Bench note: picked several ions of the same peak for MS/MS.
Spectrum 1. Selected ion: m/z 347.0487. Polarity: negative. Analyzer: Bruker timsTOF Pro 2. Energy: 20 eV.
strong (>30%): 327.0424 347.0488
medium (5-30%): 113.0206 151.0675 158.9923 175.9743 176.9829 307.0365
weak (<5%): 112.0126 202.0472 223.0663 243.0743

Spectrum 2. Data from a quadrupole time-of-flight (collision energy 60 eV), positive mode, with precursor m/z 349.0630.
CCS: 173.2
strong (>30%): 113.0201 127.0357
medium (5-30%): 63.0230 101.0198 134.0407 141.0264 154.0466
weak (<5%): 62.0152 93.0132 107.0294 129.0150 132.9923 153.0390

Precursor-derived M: 348.0560 from 347.0487 as [M-H]-, 348.0557 from 349.0630 as [M+H]+.
formula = C14H12F4N2O2S
fragments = from the [M-H]- precursor, 327.0424 C14H10F3N2O2S-; 307.0365 C14H9F2N2O2S-; 176.9829 C6H3F2O2S-; 158.9923 C6H4FO2S-; 151.0675 C8H8FN2-
smiles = NC(CNS(=O)(=O)c1cccc(F)c1F)c1ccc(F)cc1F
